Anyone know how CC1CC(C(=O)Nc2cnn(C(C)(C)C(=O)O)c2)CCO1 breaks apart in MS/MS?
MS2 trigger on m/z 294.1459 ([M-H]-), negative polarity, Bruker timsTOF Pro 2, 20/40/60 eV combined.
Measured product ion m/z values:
>30%: 294.1456 [C14H20N3O4-]	223.1454	250.1556 [C13H20N3O2-] | 5-30%: 208.1095 [C10H14N3O2-]	234.1247 [C12H16N3O2-]	108.0566 [C5H6N3-]	124.0881 [C6H10N3-] | <5%: 142.0868 [C7H12NO2-]
Ion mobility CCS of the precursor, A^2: 173.2
